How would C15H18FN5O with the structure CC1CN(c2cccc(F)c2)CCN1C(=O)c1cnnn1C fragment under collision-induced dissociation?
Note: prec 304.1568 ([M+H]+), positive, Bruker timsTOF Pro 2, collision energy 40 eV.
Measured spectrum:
strong (>30%): 221.1088 178.1018 165.0828 152.0876 151.0796 150.0718 136.0566 122.0408 82.0289
medium (5-30%): 304.1565 164.0858 163.0801 153.0776 138.0719 124.0565 70.0292
Ion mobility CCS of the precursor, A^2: 174.2
